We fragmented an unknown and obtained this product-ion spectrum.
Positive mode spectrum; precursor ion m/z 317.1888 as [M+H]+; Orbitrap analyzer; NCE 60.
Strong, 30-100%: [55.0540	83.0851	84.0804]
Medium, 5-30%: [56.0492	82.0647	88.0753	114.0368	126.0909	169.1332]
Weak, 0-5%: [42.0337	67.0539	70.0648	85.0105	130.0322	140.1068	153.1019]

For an [M+H]+ ion, the uncharged species has mass 317.1888 - 1.0073 = 316.1815 Da.
Neutral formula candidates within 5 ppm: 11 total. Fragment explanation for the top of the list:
C16H21FN6 +1.1 ppm, 85%
C15H28N2O3S -1.7 ppm, 100%
C13H22F2N6O -2.5 ppm, 96%
The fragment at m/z 114.0368 argues against C13H22F2N6O, since only C15H28N2O3S gives a fit, namely C5H8NS+.
Result: C15H28N2O3S explains the most MS/MS signal at -1.7 ppm, RDBE 3.
Peak-by-peak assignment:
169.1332 C9H17N2O+, loss of C6H12O2S
84.0804 C5H10N+, loss of C10H19NO3S; tetrahydropyridinium (piperidine type)
83.0851 C6H11+, loss of C9H18N2O3S
56.0492 C3H6N+, loss of C12H23NO3S
55.0540 C4H7+, loss of C11H22N2O3S
Observed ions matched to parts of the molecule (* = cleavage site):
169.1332 *N1CCC(N2CCOCC2)CC1
84.0804 *C1CCN(*)CC1
83.0851 *C1CCCCC1
Pretty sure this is O=S(=O)(C1CCCCC1)N1CCC(N2CCOCC2)CC1 - formula checks out as C15H28N2O3S.
